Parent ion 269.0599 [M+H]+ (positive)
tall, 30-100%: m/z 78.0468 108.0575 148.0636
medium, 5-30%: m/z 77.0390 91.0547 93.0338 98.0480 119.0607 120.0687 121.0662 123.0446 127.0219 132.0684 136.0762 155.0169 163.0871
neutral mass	268.0518
candidate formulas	C14H11F3S (-2.7 ppm), C11H12N2O4S (+3.2 ppm), C12H5FN6O (+6.5 ppm), C12H13FN2S2 (+8.2 ppm), C5H12ClF3N4O3 (-8.9 ppm); 39 CHNOPSFCl formulas within 10 ppm
formula	C11H12N2O4S
smiles	COc1ccc(S(=O)(=O)Cc2noc(C)n2)cc1
instrument	Bruker timsTOF Pro 2
collision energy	40 eV
ccs	157.8
